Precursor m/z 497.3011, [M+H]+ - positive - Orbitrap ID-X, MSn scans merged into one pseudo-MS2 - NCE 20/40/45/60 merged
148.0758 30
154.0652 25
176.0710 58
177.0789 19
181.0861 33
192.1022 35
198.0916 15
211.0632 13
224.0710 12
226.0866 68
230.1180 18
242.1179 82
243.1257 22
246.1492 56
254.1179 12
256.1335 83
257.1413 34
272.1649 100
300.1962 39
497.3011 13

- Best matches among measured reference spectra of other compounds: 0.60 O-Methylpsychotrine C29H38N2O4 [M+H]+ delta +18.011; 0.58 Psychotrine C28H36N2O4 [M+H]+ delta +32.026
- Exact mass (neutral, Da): 496.2937
- Formula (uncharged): C29H40N2O5
- Assign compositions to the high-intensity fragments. 272.1649 C17H22NO2+, 256.1335 C16H18NO2+, 242.1179 C15H16NO2+
- Fragment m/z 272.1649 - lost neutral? C12H19NO3
- Elucidated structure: CCC1C[N+]2([O-])CCc3cc(OC)c(OC)cc3C2CC1CC1NCCc2cc(OC)c(OC)cc21
- Name: challenge-213
